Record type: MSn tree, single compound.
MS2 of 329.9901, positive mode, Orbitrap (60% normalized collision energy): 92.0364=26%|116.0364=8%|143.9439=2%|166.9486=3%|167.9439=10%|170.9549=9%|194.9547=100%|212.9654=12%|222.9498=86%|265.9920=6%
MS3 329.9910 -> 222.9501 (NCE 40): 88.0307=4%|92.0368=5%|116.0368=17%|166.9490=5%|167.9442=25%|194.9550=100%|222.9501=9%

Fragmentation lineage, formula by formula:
C11H13BrN3O2S+ -(C3H9NOS)-> C8H4BrN2O+
Adduct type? [M+H]+
Molecular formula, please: C11H12BrN3O2S
Inferred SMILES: [S+](C)([O-])CCNC(=O)c1ccc2c(Br)cnn2c1
